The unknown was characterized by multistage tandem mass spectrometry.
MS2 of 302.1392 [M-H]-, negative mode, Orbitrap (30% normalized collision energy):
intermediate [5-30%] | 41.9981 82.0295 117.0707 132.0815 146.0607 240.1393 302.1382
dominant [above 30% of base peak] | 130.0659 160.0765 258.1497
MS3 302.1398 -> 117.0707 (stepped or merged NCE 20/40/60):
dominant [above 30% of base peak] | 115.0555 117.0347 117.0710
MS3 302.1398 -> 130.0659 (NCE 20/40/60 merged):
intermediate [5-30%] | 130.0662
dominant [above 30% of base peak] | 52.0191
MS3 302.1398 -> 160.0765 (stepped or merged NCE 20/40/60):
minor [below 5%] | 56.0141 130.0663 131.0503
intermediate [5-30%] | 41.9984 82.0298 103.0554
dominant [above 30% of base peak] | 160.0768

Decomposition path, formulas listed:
C17H20NO4- -(C8H11NO4)-> C9H9-
C17H20NO4- -(C8H12O4)-> C9H8N-
C17H20NO4- -(C7H10O3)-> C10H10NO-
{"formula": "C17H21NO4", "smiles": "C1(C(=O)NCC2(O)CCCCC2)Cc2ccccc2C(=O)O1"}
